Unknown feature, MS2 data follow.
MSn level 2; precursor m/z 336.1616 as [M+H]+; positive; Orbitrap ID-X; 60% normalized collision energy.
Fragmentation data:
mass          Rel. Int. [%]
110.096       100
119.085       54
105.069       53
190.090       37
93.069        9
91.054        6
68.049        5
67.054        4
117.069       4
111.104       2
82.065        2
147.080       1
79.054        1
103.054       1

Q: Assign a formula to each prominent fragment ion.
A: 190.090 C8H16NO2S+; 119.085 C9H11+; 110.096 C7H12N+; 105.069 C8H9+; 93.069 C7H9+
Q: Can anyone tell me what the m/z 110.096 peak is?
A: C7H12N+
Q: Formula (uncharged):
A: C18H25NO3S
Q: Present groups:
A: amide, benzene ring, piperidine, pyrrolidine
Q: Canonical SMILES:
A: Cc1ccccc1CCC(=O)N1C2CCC1CC(S(C)(=O)=O)C2
